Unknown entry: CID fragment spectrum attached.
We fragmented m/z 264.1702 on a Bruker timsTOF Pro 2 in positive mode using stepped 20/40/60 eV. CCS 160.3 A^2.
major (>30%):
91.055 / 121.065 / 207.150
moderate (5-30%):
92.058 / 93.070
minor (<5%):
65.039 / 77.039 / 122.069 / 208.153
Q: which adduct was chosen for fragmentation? [M+H]+. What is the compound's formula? C14H21N3O2. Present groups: methoxy, tertiary amine, urea, benzene ring, piperazine. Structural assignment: CNC(=O)N1CCN(Cc2ccccc2OC)CC1.
